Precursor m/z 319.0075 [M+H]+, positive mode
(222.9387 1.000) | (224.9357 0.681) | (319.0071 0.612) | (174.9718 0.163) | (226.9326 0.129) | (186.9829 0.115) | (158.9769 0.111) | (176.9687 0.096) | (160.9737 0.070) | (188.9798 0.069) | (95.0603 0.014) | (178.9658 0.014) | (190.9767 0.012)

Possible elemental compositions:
C12H12Cl2N2O2S (+1.8 ppm), C9H5F6N2O2P (+3.0 ppm), C10H14Cl2FO4P (+3.6 ppm), C16H8F2OS2 (+5.5 ppm); 94 CHNOPSFCl formulas within 10 ppm
What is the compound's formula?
C12H12Cl2N2O2S
Exercise: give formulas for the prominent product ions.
222.9387 C7H5Cl2O2S+; 158.9769 C7H5Cl2+
Calculate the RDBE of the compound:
7
Please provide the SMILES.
Cc1cc(C)n(S(=O)(=O)c2cc(C)c(Cl)cc2Cl)n1
Which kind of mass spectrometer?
Bruker timsTOF Pro 2
Collision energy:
20 eV
CCS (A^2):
161.8
